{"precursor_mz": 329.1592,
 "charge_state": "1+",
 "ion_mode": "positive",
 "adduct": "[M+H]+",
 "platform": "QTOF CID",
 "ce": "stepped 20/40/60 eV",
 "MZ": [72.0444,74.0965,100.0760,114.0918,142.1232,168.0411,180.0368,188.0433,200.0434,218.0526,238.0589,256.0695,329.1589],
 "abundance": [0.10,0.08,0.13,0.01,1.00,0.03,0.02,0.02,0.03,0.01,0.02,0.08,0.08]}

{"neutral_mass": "328.1511", "formula": "C15H19F3N4O", "rdbe": "7", "smiles": "N(CCCC(=O)N(CC)CC)c1nc(C(F)(F)F)ccc1C#N", "name": "4-{[3-cyano-6-(trifluoromethyl)pyridin-2-yl]amino}-N,N-diethylbutanamide"}
